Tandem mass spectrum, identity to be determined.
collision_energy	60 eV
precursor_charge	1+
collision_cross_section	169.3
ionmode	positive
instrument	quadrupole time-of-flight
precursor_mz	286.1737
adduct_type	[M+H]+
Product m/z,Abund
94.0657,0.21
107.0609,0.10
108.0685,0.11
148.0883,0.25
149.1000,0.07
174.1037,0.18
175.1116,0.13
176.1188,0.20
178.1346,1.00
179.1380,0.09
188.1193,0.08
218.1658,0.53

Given [M+H]+, one obtains M = 286.1737 - 1.0073 = 285.1664 Da.
13 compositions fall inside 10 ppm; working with C14H21F2N3O (+4.0 ppm; RDBE 5).
Which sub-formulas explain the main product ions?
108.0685 C6H8N2+, loss of C8H14F2NO
107.0609 C6H7N2+, loss of C8H15F2NO
Annotation: CCCCc1nc(C)cc(N2CCC(OC(F)F)C2)n1, C14H21F2N3O
